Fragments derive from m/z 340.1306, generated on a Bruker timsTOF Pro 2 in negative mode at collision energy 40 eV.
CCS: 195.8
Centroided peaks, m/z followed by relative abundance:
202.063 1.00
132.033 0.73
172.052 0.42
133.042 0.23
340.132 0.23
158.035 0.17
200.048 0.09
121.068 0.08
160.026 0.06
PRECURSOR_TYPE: [M-H]-. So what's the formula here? C18H19N3O4. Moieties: amide, benzene ring, morpholine, furan, imidazole. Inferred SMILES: CCc1ccc(C2COCCN2C(=O)c2ccc3[nH]c(=O)[nH]c3c2)o1.
